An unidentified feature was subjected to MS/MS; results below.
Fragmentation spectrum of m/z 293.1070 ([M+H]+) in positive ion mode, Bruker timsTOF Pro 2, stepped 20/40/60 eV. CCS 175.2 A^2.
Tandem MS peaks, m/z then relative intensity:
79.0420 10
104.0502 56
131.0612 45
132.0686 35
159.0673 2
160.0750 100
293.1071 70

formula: C13H16N4O2S
smiles: c1cnccc1-c1cc(NS(=O)(=O)CCC2CC2)[nH]n1
